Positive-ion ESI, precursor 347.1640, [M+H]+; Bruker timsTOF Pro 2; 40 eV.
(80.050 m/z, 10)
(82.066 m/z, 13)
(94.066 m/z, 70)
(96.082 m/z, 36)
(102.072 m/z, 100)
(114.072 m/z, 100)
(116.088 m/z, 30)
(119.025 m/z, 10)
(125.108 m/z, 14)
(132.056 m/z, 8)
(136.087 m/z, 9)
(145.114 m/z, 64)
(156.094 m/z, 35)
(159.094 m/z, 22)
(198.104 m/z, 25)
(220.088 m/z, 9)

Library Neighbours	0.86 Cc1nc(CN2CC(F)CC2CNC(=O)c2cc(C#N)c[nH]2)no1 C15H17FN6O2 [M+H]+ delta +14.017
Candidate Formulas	C20H23FO4 (-3.8 ppm), C16H19FN6O2 (+4.0 ppm), C12H25ClF2N4O3 (-4.6 ppm), C21H21F3O (+6.6 ppm); 65 CHNOPSFCl formulas within 10 ppm
Formula	C16H19FN6O2
Precursor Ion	C16H20FN6O2+
Smiles	Cc1nc(CN2CC(F)CC2CN(C)C(=O)c2cc(C#N)c[nH]2)no1
